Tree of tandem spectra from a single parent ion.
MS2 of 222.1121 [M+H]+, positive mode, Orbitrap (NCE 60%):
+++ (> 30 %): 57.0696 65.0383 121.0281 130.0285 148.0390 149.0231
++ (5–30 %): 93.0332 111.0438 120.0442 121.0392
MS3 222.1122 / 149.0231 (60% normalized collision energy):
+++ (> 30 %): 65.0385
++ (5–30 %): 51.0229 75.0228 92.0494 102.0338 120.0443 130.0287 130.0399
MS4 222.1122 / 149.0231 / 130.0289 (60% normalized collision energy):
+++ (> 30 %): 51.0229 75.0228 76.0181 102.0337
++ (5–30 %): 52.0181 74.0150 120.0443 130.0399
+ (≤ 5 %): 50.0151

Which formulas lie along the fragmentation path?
C12H16NO3+, minus C4H11N gives C8H5O3+
- Empirical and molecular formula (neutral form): C12H15NO3
- Translate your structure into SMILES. CC(C)(C)NC(=O)c1ccccc1C(=O)O
